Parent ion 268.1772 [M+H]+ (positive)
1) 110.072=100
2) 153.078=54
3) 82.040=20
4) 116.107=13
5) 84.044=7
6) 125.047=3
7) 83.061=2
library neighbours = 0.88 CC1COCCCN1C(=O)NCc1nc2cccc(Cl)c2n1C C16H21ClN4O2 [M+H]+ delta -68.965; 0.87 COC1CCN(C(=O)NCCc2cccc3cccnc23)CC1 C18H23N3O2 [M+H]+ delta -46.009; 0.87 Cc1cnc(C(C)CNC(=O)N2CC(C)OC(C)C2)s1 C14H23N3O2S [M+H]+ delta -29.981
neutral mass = 267.1695
formula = C12H21N5O2
fragments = 153.078 C6H9N4O+; 110.072 C5H8N3+; 82.040 C3H4N3+
smiles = CCn1cnnc1CNC(=O)N1CC(C)OCC1C
instrument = Bruker timsTOF Pro 2
collision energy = 40 eV
ccs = 165.7
